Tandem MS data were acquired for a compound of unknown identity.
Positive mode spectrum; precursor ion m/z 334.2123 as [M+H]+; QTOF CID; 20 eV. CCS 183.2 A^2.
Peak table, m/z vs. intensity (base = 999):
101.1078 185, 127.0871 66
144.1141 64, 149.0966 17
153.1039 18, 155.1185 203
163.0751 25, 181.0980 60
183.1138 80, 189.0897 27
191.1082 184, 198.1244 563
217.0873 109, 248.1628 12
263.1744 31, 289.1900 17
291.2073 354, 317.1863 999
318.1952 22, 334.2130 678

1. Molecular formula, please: C18H27N3O3
2. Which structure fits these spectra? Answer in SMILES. Cc1cc(C)c(C)c(OCCC(=O)N2CCCN(C(N)=O)CC2)c1
